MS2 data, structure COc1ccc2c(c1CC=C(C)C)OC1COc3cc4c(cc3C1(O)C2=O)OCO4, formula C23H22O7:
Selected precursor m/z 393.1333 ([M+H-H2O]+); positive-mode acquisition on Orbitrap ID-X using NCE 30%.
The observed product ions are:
strong (>30%): 393.1341 [C23H21O6+] 363.1231 [C22H19O5+] 335.1284 [C21H19O4+] 309.0765 [C18H13O5+]
medium (5-30%): 365.1391 [C22H21O5+] 337.0711 [C19H13O6+] 307.0608 [C18H11O5+] 189.0549 [C11H9O3+]
weak (<5%): 243.1021 [C15H15O3+]
